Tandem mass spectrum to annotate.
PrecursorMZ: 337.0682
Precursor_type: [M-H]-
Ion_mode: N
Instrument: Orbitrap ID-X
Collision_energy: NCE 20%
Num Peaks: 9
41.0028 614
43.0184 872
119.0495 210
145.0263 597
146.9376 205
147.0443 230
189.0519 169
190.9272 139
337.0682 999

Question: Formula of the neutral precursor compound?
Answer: C17H13F3O4
Question: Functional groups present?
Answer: carboxylic acid; ester; benzene ring; trifluoromethyl
Question: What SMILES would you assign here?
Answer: CC(OC(=O)c1ccccc1C(=O)O)c1ccccc1C(F)(F)F
